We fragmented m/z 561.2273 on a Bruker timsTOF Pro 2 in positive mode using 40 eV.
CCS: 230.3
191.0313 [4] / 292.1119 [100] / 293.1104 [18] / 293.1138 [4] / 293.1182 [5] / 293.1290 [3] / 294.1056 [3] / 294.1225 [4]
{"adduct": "[2M+Na]+", "formula": "C12H19N3O2S"}
